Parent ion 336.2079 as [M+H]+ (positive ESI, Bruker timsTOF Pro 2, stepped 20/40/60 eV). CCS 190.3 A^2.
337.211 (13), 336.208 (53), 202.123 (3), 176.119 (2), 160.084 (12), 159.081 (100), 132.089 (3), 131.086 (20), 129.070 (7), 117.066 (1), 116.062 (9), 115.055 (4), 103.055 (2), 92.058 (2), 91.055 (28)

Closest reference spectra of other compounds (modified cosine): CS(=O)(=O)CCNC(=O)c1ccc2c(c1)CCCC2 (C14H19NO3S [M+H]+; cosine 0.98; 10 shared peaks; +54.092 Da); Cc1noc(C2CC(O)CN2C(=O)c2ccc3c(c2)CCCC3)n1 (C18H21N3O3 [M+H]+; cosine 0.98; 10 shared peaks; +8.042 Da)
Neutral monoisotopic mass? 335.1998
Which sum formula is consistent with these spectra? C21H25N3O
Peak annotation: 159.081 C11H11O+; 131.086 C10H11+; 129.070 C10H9+; 116.062 C9H8+; 91.055 C7H7+
List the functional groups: amide; tertiary amine; benzene ring; pyridine; piperazine
Elucidated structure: O=C(c1ccc2c(c1)CCCC2)N1CCN(Cc2ccccn2)CC1
